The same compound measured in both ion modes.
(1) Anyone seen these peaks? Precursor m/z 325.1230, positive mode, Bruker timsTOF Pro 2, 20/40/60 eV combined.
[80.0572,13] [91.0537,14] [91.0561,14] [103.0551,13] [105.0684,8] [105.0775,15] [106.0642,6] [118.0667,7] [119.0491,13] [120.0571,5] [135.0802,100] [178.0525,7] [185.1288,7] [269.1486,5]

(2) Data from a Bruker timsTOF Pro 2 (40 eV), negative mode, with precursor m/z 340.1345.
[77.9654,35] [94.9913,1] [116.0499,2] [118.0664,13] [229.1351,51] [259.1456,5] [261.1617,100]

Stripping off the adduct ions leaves 341.1423 from 325.1230 as [M+H-NH3]+; 341.1418 from 340.1345 as [M-H]-.
1. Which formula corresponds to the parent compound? C15H23N3O4S
2. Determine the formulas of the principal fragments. from the [M+H-NH3]+ precursor, 135.0802 C9H11O+, 119.0491 C8H7O+, 105.0684 C8H9+, 103.0551 C8H7+, 91.0537 C7H7+
3. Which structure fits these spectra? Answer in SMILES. COCc1ccc(CNC(=O)C2CCN(S(N)(=O)=O)CC2)cc1
